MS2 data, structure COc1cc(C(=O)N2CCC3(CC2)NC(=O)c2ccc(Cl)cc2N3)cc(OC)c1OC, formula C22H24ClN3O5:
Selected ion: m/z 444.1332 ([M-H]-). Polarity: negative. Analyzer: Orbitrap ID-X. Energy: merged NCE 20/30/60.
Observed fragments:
41.9980 17
193.0166 4
204.0212 3
205.0165 19
210.0763 40
216.0210 6
221.0479 28
233.0478 100
444.1325 10
